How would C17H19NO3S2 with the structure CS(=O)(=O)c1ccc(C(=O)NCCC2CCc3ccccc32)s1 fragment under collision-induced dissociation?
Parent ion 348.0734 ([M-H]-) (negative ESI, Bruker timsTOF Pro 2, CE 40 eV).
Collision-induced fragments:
[78.986(12.9) 80.981(30.3) 97.983(2.9) 145.950(2.1) 160.974(100.0)]
